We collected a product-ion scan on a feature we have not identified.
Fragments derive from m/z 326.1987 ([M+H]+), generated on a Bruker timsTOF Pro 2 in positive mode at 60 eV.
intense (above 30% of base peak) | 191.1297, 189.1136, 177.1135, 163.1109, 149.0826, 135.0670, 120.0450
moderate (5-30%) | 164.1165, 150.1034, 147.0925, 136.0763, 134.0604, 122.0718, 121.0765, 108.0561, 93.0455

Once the [M+H]+ adduct is accounted for, M = 326.1987 - 1.0073 = 325.1914 Da.
Only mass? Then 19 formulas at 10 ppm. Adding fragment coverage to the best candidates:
C15H24FN5O2 +0.1 ppm, 96%
C16H28N3O2P -1.5 ppm, 56%
C18H23N5O +3.6 ppm, 96%
C15H27N5OS -6.8 ppm, 96%
C17H27NO5 +7.7 ppm, 63%
Tie-break: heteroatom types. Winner C18H23N5O (+3.6 ppm, RDBE 10); runner-up C15H24FN5O2 needs more element kinds.
Can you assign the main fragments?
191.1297 C10H15N4+, loss of C8H9NO
189.1136 C10H13N4+, loss of C8H11NO
177.1135 C9H13N4+, loss of C9H11NO
149.0826 C7H9N4+, loss of C11H15NO
135.0670 C6H7N4+, loss of C12H17NO
121.0765 C7H9N2+, loss of C11H15N3O
120.0450 C7H6NO+, loss of C11H18N4
The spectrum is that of 4-{4-[6-(pyrrolidin-1-yl)pyrimidin-4-yl]piperazin-1-yl}phenol, C18H23N5O, SMILES Oc1ccc(N2CCN(c3cc(N4CCCC4)ncn3)CC2)cc1.
